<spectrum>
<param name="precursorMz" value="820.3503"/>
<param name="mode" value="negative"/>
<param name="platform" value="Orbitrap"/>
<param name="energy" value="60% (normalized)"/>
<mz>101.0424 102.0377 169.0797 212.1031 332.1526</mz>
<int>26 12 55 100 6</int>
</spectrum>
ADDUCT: [M+HCOO]-
NEUTRAL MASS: 775.3550
FORMULA: C40H53N7O5S2
FRAGMENTS: 212.1031 C9H14N3O3-, 169.0797 C8H13N2S-
CLASS: Organic acids and derivatives > Carboxylic acids and derivatives > Amino acids, peptides, and analogues
GROUPS: amide, tertiary amine, urea, carbamate, benzene ring, morpholine, thiazole
SMILES: CC(C)c1nc(CN(C)C(=O)NC(CCN2CCOCC2)C(=O)NC(CCC(Cc2ccccc2)NC(=O)OCc2cncs2)Cc2ccccc2)cs1
NAME: Cobicistat
